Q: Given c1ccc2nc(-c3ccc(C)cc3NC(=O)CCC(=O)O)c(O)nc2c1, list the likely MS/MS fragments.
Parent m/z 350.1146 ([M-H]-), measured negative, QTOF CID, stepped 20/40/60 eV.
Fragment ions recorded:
mz,intensity,formula
222.103,11,C14H12N3-
231.079,5,
232.088,100,C15H10N3-
250.099,77,C15H12N3O-
306.124,4,C18H16N3O2-
332.103,5,C19H14N3O3-
350.114,21,C19H16N3O4-
CCS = 185.6
